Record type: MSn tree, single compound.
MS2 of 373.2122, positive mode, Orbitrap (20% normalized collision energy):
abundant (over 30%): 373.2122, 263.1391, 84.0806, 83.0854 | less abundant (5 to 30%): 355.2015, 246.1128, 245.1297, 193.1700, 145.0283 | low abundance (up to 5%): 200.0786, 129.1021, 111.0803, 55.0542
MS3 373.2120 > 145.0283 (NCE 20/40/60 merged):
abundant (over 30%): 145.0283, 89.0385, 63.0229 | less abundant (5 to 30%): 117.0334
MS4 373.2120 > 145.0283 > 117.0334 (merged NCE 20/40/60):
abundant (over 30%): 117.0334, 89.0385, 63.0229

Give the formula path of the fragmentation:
C21H29N2O4+ -(C12H24N2O2)-> C9H5O2+ -(CO)-> C8H5O+
1. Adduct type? [M+H]+
2. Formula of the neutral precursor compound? C21H28N2O4
3. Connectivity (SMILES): O=C(O)c1ccc(CC(=O)N2CCC(NC(=O)C3CCCCC3)CC2)cc1
